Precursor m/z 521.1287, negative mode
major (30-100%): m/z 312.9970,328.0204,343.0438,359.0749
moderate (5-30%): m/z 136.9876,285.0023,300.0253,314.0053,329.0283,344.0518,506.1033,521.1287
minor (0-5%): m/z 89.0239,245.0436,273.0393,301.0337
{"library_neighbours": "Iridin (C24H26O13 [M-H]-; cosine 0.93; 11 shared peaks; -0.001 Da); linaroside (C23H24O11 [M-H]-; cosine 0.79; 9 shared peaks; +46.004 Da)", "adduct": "[M-H]-", "formula": "C24H26O13", "fragments": "506.1033 C23H22O13-; 359.0749 C18H15O8-; 344.0518 C17H12O8-; 343.0438 C17H11O8-; 300.0253 C15H8O7-", "rdbe": "12", "class": "Isoflavonoids / Isoflavonoid O-glycosides", "smiles": "COc1cc(OC)c(-c2coc3cc(OC4OC(CO)C(O)C(O)C4O)c(OC)c(O)c3c2=O)cc1O", "instrument": "Orbitrap ID-X", "collision_energy": "stepped or merged NCE 20/30/60"}
